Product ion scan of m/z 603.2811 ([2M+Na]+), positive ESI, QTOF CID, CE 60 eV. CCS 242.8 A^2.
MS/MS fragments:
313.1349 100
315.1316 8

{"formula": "C16H22N2OS", "fragments": "313.1349 C16H22N2NaOS+"}
